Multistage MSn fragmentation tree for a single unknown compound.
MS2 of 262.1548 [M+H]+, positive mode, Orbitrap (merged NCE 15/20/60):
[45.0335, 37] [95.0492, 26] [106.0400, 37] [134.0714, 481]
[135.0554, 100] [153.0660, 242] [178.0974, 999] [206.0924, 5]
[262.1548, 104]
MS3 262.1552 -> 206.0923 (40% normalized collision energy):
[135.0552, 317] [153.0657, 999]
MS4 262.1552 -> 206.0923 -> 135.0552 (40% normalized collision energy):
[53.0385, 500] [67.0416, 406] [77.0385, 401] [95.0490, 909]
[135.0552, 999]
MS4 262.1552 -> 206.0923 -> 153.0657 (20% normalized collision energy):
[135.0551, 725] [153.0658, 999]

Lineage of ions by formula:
C14H20N3O2+ -(C4H8)-> C10H12N3O2+ -(C3H5NO)-> C7H7N2O+
C14H20N3O2+ -(C4H8)-> C10H12N3O2+ -(C3H3N)-> C7H9N2O2+
Question: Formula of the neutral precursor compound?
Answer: C14H19N3O2
Question: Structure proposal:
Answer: C1CCc2c(C(=O)N3CCOCC3C3CC3)n[nH]c21
